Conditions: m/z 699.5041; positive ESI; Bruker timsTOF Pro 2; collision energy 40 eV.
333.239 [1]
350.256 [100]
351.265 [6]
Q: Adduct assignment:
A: [2M+H]+
Q: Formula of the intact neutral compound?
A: C18H31N5O2
Q: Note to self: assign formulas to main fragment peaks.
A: 350.256 C18H32N5O2+
